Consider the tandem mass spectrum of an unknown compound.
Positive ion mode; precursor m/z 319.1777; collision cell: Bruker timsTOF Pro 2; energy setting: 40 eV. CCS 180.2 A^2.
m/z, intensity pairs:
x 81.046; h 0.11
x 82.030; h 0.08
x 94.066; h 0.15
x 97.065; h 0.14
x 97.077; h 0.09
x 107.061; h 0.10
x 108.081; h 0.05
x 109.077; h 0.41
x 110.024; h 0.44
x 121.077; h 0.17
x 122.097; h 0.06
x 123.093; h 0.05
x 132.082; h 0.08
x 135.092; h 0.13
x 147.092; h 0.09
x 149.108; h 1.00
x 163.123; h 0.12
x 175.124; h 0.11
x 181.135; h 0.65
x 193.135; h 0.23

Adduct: [M+H]+
Formula: C16H22N4O3
Smiles: CCn1cc(C2OCCCC2CNC(=O)c2ocnc2C)cn1
